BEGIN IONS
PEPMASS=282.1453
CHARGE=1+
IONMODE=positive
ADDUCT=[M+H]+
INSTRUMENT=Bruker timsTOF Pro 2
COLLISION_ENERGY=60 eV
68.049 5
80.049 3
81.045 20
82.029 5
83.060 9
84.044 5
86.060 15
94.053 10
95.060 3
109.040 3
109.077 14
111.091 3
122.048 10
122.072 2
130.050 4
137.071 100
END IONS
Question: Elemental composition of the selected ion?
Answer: C13H20N3O4+
Question: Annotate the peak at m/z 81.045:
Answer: C4H5N2+
Question: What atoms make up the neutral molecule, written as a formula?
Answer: C13H19N3O4
Question: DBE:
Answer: 6
Question: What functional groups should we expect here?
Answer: carboxylic acid; amide; morpholine; pyrazole
Question: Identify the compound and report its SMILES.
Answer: C(C)c1cc(C(=O)N2CCOCC2CC(=O)O)n(C)n1
